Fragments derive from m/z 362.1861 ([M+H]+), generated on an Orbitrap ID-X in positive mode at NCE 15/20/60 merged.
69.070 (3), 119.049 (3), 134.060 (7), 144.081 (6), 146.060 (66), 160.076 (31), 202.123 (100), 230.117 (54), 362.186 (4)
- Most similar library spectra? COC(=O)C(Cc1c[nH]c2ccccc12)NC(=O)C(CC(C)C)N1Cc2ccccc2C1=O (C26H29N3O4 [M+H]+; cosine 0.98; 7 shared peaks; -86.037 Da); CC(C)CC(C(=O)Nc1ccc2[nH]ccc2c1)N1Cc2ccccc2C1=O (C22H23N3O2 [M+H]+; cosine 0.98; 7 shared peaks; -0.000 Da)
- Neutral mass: 361.1790
- Formulas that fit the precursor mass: C14H24F5N3O2 (-0.1 ppm), C22H23N3O2 (-0.6 ppm), C17H26F3N3S (-3.1 ppm), C9H28ClN9O2S (+3.6 ppm); 25 CHNOPSFCl formulas within 5 ppm
- Write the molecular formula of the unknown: C22H23N3O2
- Formula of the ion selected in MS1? C22H24N3O2+
- How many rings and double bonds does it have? 13
- Class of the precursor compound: Amino acids, peptides, and analogues
- SMILES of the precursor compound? CC(C)CC(C(=O)Nc1cccc2[nH]ccc12)N1Cc2ccccc2C1=O
